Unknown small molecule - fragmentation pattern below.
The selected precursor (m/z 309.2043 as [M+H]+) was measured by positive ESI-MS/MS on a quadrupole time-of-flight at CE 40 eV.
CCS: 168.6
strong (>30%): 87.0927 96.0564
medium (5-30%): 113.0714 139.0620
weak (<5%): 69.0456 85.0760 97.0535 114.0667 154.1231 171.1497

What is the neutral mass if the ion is [M+H]+? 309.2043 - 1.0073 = 308.1970 Da.
Tolerance 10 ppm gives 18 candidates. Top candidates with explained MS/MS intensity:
C11H25FN6O3 -0.6 ppm, 86%
C14H24N6O2 +3.1 ppm, 100%
C9H22F2N10 -8.7 ppm, 85%
C19H24N4 -10.0 ppm, 78%
The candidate C14H24N6O2 wins on explained fragment intensity; error +3.1 ppm, RDBE 6.
Fragment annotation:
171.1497 C9H19N2O+, loss of C5H6N4O
154.1231 C9H16NO+, loss of C5H9N5O
139.0620 C5H7N4O+, loss of C9H18N2O
113.0714 C5H9N2O+, loss of C9H16N4O
96.0564 C4H6N3+, loss of C10H19N3O2
87.0927 C4H11N2+, loss of C10H14N4O2
Output: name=4-(2,2-dimethylpropanoyl)-N-[(1-methyl-1H-1,2,4-triazol-3-yl)methyl]piperazine-1-carboxamide; formula=C14H24N6O2; smiles=Cn1cnc(CNC(=O)N2CCN(C(=O)C(C)(C)C)CC2)n1
